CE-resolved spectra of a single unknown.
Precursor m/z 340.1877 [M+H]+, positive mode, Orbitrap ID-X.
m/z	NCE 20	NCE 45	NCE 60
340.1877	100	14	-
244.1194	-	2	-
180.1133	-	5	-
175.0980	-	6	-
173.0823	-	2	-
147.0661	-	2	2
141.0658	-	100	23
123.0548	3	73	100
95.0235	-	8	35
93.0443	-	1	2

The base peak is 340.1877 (C17H22N7O+) when the collision energy is low and 123.0548 (C6H7N2O+) when it is high.
{"formula": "C17H21N7O", "smiles": "CCn1ccc(C(=O)N2CCCN(c3nnc4ccccn34)CC2)n1"}
